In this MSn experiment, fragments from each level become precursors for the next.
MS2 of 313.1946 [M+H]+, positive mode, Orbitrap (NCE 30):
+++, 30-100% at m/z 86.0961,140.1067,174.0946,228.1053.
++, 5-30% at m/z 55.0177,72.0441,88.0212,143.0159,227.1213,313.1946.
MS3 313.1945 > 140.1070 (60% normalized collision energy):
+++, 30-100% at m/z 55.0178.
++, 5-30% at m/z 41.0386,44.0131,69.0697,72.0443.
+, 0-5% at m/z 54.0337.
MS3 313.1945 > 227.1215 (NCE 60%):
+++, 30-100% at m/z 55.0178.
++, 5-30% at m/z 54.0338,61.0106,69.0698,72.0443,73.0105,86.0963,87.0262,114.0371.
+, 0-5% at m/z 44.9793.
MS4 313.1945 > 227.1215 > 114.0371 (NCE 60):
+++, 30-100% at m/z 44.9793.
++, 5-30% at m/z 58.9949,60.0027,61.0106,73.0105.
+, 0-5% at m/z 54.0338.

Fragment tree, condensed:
C16H29N2O2S+ -(C8H15NOS)-> C8H14NO+
C16H29N2O2S+ -(C5H10O)-> C11H19N2OS+ -(C6H11NO)-> C5H8NS+
- Neutral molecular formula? C16H28N2O2S
- Suggested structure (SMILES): C1CCCC1NC(=O)CCSCCC(=O)NC1CCCC1
